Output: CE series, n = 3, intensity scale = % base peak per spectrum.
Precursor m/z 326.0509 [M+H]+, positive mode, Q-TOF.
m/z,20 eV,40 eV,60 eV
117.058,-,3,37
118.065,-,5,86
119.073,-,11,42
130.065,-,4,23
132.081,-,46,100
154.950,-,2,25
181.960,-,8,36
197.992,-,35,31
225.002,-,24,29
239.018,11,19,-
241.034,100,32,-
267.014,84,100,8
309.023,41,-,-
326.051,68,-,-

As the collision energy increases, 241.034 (C10H14BrN2+) gives way to 132.081 (C9H10N+) as the dominant ion.
Formula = C13H16BrN3O2
Smiles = NC(=O)CC(=O)N1CCN(c2cccc(Br)c2)CC1
